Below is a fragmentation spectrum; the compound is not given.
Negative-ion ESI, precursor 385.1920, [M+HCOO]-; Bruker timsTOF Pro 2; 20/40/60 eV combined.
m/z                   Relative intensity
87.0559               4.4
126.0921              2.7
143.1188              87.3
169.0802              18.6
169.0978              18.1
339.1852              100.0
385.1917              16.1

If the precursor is [M+HCOO]-, then M = 385.1920 - 44.9982 = 340.1938 Da.
Accurate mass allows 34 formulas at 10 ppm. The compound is C16H28N4O2S (+1.5 ppm, 5 rings plus double bonds).
Fragment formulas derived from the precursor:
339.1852 C16H27N4O2S-, loss of formic acid from the adduct (CH2O2)
169.0978 C8H13N2O2-, loss of C9H16N2O2S
169.0802 C8H13N2S-, loss of C9H16N2O4
143.1188 C7H15N2O-, loss of C10H14N2O3S
87.0559 C3H7N2O-, loss of C14H22N2O3S
Best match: CC(NC(=O)NCc1csc(C(C)(C)C)n1)C(=O)NC(C)(C)C [C16H28N4O2S]
